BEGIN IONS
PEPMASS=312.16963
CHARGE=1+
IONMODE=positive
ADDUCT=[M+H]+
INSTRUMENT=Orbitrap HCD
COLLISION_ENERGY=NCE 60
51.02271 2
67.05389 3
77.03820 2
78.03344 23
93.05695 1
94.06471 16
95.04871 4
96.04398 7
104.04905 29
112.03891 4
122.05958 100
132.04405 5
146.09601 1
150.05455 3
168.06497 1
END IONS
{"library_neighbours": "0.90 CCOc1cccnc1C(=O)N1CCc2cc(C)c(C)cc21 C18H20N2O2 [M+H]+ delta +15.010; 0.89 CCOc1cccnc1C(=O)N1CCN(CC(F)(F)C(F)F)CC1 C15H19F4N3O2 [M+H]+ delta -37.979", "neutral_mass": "311.1634", "candidate_formulas": "C15H25ClF3N (-1.3 ppm), C18H21N3O2 (-3.3 ppm), C10H23ClFN7O (-4.2 ppm); 13 CHNOPSFCl formulas within 5 ppm", "formula": "C18H21N3O2", "fragments": "122.05958 C7H8NO+; 104.04905 C7H6N+; 96.04398 C5H6NO+; 94.06471 C6H8N+; 78.03344 C5H4N+", "smiles": "n1cccc(OCC)c1C(=O)N1CCC(Cc2ccncc2)C1"}
